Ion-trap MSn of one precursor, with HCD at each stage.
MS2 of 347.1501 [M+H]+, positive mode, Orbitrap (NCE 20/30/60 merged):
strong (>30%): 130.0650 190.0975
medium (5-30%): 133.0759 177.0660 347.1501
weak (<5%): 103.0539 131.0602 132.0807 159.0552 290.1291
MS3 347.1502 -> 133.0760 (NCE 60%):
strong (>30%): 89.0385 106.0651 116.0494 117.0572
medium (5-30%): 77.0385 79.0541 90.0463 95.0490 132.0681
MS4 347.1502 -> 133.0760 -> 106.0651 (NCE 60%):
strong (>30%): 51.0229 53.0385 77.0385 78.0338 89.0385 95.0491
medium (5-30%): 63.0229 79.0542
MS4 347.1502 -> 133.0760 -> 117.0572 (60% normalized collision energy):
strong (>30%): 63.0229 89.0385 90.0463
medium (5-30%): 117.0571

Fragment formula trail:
C20H19N4O2+ -(C12H10N2O2)-> C8H9N2+ -(CHN)-> C7H8N+
C20H19N4O2+ -(C12H10N2O2)-> C8H9N2+ -(H2N)-> C8H7N+
FORMULA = C20H18N4O2
SMILES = CNC(=O)c1cc2cc(NC(=O)Cc3c[nH]c4ccccc34)ccc2[nH]1
